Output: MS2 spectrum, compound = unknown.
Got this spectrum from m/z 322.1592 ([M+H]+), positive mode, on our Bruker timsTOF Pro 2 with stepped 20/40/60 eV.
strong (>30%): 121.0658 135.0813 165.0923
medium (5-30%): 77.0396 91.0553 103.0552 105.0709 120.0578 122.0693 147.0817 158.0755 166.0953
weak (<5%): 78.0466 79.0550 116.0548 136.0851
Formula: C16H23N3O2S
Smiles: COc1ccc(C(CCO)Nc2nc(CC(C)C)ns2)cc1
